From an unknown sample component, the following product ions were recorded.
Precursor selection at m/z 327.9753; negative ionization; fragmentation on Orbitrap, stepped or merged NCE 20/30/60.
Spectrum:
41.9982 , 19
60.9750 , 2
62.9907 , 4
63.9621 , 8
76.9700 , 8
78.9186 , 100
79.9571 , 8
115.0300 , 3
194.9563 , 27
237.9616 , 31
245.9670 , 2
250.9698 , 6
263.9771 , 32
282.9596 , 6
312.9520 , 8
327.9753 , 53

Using [M-H]-, the arithmetic 327.9753 + 1.0073 gives 328.9826 Da for M.
The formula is C11H12BrN3O2S (-2.4 ppm, RDBE 7).
What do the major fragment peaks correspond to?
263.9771 C10H7BrN3O-, loss of CH4OS
237.9616 C8H5BrN3O-, loss of C3H6OS
194.9563 C7H4BrN2-, loss of C4H7NO2S
78.9186 Br-, loss of C11H11N3O2S; bromide
41.9982 CNO-, loss of C10H11BrN2OS; cyanate
Explained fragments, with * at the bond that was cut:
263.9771 *CCNC(=O)c1ccc2c(Br)cnn2c1
237.9616 *NC(=O)c1ccc2c(Br)cnn2c1
194.9563 *c1ccc2c(Br)cnn2c1
Annotation: C[S+]([O-])CCNC(=O)c1ccc2c(Br)cnn2c1, C11H12BrN3O2S
